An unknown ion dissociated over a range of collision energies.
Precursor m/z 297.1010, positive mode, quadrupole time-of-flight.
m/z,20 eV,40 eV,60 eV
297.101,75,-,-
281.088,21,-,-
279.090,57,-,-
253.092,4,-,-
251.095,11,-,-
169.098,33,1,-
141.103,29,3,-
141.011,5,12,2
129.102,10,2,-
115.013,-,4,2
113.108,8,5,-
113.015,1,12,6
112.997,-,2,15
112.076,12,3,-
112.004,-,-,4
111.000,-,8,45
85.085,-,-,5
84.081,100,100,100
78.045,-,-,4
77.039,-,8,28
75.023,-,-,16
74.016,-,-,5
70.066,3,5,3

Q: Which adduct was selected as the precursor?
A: [M+H]+
Q: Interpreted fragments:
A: 279.090 C14H16ClN2O2+, 251.095 C13H16ClN2O+, 169.098 C8H13N2O2+, 141.103 C7H13N2O+, 141.011 C7H6ClO+, 113.015 C6H6Cl+, 112.076 C6H10NO+, 111.000 C6H4Cl+
Q: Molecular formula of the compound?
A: C14H17ClN2O3
Q: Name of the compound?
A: 2-(2-chlorophenoxy)-N-(2-oxoazepan-3-yl)acetamide
Q: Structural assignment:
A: O=C(COc1ccccc1Cl)NC1CCCCNC1=O
